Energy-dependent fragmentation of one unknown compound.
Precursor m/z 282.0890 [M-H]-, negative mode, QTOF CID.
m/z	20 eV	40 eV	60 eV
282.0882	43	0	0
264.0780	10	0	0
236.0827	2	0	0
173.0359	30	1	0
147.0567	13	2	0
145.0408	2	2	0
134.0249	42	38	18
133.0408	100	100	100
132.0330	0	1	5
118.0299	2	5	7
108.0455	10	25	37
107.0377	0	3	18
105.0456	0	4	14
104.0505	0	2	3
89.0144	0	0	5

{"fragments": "264.0780 C15H10N3O2-, 173.0359 C9H5N2O2-, 147.0567 C8H7N2O-, 134.0249 C7H4NO2-, 133.0408 C7H5N2O-, 108.0455 C6H6NO-, 107.0377 C6H5NO-, 105.0456 C6H5N2-", "formula": "C15H13N3O3", "smiles": "Cc1ccn(CC(=O)Nc2ccccc2O)c(=O)c1C#N", "name": "2-(3-cyano-4-methyl-2-oxo-1,2-dihydropyridin-1-yl)-N-(2-hydroxyphenyl)acetamide"}
